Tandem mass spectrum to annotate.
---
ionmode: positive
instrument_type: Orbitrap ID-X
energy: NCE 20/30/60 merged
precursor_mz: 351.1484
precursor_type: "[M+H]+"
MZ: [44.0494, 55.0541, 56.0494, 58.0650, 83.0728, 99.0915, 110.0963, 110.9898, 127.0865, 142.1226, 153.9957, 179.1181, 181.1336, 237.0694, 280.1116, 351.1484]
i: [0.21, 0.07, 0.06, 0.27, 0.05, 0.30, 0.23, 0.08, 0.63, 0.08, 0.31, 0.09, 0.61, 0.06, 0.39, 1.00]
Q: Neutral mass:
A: 350.1413
Q: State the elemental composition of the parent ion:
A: C16H23N4O3S+
Q: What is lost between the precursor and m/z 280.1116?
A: C3H5NO
Q: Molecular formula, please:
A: C16H22N4O3S
Q: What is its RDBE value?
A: 8
Q: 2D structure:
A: CN1CCC(N2CCC(NC(=O)c3ccc(C(N)=O)s3)CC2)C1=O
